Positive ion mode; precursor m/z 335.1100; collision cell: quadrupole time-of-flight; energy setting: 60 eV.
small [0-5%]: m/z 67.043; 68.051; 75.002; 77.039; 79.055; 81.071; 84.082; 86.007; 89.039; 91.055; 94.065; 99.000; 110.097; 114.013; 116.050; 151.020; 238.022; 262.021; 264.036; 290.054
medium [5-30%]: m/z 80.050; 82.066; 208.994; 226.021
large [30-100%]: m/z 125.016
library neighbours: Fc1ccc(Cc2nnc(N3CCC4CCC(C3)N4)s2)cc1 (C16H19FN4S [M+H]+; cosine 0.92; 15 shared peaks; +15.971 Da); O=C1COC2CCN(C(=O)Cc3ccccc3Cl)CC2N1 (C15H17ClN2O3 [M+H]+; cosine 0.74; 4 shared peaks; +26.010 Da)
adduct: [M+H]+
formula: C16H19ClN4S
diagnostic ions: 125.016 = chlorobenzyl; 91.055 = benzyl/tropylium
smiles: Clc1ccc(Cc2nnc(N3CCC4CCC(C3)N4)s2)cc1
